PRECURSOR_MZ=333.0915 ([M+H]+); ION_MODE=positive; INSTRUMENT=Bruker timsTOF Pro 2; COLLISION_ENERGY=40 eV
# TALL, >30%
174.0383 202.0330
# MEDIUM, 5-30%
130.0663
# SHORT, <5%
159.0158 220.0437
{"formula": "C16H16N2O4S", "smiles": "C1COC(C(=O)O)CN1C(=O)c1csc(-c2ccc(C)cc2)n1"}
